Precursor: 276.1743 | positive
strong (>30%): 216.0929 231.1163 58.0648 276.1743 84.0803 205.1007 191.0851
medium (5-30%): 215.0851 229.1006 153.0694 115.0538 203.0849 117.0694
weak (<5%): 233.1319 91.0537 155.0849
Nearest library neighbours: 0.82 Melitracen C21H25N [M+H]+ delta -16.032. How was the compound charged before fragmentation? [M+H]+. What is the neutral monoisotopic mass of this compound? 275.1674. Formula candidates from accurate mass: C10H19F2N7 (+0.1 ppm), C12H22F5N (-0.8 ppm), C12H25N3O2S (+1.0 ppm), C20H21N (-1.4 ppm), C7H20F3N7O (-4.1 ppm). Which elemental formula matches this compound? C20H21N. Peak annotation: 231.1163 C18H15+; 216.0929 C17H12+; 58.0648 C3H8N+. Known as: cyclobenzaprine. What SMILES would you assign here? CN(C)CCC=C1c2ccccc2C=Cc2ccccc21. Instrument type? Orbitrap ID-X. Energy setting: NCE 30.
